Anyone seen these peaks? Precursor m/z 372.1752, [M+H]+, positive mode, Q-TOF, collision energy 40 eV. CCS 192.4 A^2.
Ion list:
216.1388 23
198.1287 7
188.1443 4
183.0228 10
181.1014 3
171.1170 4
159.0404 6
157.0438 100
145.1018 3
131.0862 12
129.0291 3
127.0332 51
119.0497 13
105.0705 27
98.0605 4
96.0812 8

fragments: 157.0438 C6H9N2OS+, 127.0332 C5H7N2S+, 105.0705 C8H9+
formula: C20H25N3O2S
groups: urea, benzene ring, thiazole
smiles: Cc1cccc(C2CCCCCN2C(=O)Nc2nc3c(s2)COCC3)c1
